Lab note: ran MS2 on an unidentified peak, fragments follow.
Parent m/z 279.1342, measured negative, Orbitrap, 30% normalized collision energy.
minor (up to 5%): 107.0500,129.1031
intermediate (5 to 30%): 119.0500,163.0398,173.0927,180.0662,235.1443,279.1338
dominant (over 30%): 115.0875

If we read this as [M-H]-, the neutral should be 279.1342 + 1.0073 = 280.1415 Da.
Filtering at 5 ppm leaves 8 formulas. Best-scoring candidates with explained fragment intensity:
C9H21ClN6O2 +0.1 ppm, 74%
C8H21N6O3P +0.7 ppm, 80%
C12H22F2N2OS -2.2 ppm, 80%
C14H20N2O4 -3.0 ppm, 100%
C13H23F2O2P +3.9 ppm, 2%
Given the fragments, C14H20N2O4 is the most plausible formula (-3.0 ppm; RDBE 6).
The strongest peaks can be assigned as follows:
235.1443 C13H19N2O2-, loss of carbon dioxide (CO2)
180.0662 C9H10NO3-, loss of C5H9NO
173.0927 C7H13N2O3-, loss of C7H6O
163.0398 C9H7O3-, loss of C5H12N2O
119.0500 C8H7O-, loss of C6H12N2O3
115.0875 C5H11N2O-, loss of C9H8O3
107.0500 C7H7O-, loss of C7H12N2O3
Substructure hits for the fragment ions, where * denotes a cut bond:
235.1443 *C(Cc1ccc(O)cc1)NC(=O)C(N)C(C)C
180.0662 *NC(Cc1ccc(O)cc1)C(=O)O
173.0927 *C(NC(=O)C(N)C(C)C)C(=O)O
163.0398 *C(Cc1ccc(O)cc1)C(=O)O
Annotated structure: Val-Tyr (C14H20N2O4), CC(C)C(N)C(=O)NC(Cc1ccc(O)cc1)C(=O)O
